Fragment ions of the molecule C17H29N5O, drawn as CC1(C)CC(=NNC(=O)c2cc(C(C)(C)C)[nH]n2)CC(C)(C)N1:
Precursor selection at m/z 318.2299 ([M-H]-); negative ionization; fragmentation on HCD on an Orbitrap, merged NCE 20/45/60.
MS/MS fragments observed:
ProductMz, rel. int., assignment
41.9979, 357, CNO-
65.0138, 90, C3HN2-
123.0917, 317, C7H11N2-
166.0972, 69, C8H12N3O-
194.1284, 30, C10H16N3O-
243.1597, 27, C14H19N4-
261.1702, 36, C14H21N4O-
300.2176, 43, C17H26N5-
318.2285, 1000, C17H28N5O-
